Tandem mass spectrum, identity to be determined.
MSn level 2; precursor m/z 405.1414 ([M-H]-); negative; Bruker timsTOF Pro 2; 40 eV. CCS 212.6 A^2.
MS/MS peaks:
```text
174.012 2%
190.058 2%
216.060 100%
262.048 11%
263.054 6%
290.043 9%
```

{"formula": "C19H26N4O2S2", "groups": "amide; aniline nitrogen; thioether; morpholine; thiophene; pyrimidine", "smiles": "CC1CCc2c(sc3nc(SCC(=O)N4CC(C)OC(C)C4)nc(N)c23)C1"}
